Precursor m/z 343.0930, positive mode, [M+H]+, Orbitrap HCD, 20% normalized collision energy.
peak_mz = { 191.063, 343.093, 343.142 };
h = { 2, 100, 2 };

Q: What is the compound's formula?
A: C18H18N2OS2
Q: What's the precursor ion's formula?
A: C18H19N2OS2+
Q: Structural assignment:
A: Cc1ccsc1CCC(=O)NCc1ccnc(-c2ccsc2)c1
